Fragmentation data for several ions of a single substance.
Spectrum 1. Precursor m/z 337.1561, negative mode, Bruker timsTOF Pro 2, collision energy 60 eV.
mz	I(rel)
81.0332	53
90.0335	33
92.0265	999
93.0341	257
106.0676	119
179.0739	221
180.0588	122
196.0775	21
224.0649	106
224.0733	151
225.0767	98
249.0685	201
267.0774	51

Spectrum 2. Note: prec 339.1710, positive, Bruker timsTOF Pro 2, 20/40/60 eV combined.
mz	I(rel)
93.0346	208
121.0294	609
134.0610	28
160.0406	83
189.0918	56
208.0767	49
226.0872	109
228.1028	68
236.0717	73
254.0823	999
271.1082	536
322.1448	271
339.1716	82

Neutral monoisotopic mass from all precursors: 338.1634 from 337.1561 as [M-H]-; 338.1637 from 339.1710 as [M+H]+.
FORMULA	C20H22N2O3
FRAGMENTS	from the [M-H]- precursor, 249.0685 C15H9N2O2-; 224.0733 C14H10NO2-; 179.0739 C13H9N-; 93.0341 C6H5O-; 92.0265 C6H4O-
SMILES	Cc1c(NC(=O)c2cccc(OC3CCCC3)c2)cccc1C(N)=O
